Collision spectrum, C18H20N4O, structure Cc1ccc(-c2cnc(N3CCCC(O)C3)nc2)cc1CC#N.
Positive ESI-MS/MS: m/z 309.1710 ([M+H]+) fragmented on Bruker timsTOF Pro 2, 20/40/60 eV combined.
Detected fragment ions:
129.071 4
154.066 5 C11H8N+
169.078 3 C11H9N2+
181.077 18 C12H9N2+
183.089 3
197.096 3
208.088 19 C13H10N3+
210.104 3 C13H12N3+
223.109 5
224.109 3
225.114 4 C13H13N4+
236.119 4 C15H14N3+
237.115 25 C14H13N4+
249.115 8 C15H13N4+
261.115 3 C16H13N4+
262.123 6
263.130 90 C16H15N4+
291.161 99 C18H19N4+
309.171 100 C18H21N4O+
Ion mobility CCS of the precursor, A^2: 181.9
